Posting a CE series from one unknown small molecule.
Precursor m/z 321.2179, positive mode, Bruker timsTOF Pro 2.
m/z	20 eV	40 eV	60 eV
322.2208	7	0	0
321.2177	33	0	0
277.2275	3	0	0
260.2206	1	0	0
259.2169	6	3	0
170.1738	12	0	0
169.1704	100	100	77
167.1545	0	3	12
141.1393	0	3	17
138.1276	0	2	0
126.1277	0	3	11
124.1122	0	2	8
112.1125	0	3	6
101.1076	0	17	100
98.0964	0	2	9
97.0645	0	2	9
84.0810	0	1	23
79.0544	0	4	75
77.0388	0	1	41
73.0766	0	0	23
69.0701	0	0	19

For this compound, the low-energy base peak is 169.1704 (C10H21N2+) and the high-energy base peak is 101.1076 (C5H13N2+).
Q: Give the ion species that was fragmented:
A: [M+H]+
Q: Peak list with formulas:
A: 169.1704 C10H21N2+; 167.1545 C10H19N2+; 141.1393 C8H17N2+; 126.1277 C8H16N+; 101.1076 C5H13N2+; 84.0810 C5H10N+; 79.0544 C6H7+; 77.0388 C6H5+
Q: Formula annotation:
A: C18H28N2O3
Q: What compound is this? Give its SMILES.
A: O=C(O)C1(C(=O)N2CCCN(C3CCCC3)CC2)CC=CCC1
